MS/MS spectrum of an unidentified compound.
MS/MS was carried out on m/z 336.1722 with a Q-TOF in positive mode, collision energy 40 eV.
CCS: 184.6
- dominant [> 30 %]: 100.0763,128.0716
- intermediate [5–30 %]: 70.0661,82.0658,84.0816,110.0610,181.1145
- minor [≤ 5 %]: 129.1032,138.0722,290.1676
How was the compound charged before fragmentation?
[M+H]+
Base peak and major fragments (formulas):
128.0716 C6H10NO2+; 100.0763 C5H10NO+; 84.0816 C5H10N+
So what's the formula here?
C17H22FN3O3
In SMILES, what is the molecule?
O=C(O)C1CCCN1CC(=O)N1CCN(c2ccccc2F)CC1
